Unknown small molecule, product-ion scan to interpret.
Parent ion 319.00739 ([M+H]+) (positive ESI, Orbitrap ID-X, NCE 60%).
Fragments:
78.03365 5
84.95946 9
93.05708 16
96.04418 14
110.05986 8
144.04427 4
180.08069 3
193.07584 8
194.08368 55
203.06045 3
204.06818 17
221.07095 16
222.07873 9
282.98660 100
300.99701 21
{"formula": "C14H11BrN2O2", "smiles": "c1ccnc(CC2(O)C(=O)Nc3ccc(Br)cc32)c1"}
